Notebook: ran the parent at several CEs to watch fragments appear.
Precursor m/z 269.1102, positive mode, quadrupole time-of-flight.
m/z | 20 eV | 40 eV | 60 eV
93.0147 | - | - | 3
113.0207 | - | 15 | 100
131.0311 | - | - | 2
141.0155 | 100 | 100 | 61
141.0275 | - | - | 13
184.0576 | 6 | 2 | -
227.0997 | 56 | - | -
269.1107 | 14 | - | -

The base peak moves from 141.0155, C7H3F2O+, at the lowest energy to 113.0207, C6H3F2+, at the highest.
{"adduct": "[M+H]+", "fragments": "227.0997 C11H13F2N2O+, 141.0155 C7H3F2O+, 113.0207 C6H3F2+", "formula": "C13H14F2N2O2", "smiles": "CC(=O)N1CCN(C(=O)c2ccc(F)cc2F)CC1"}
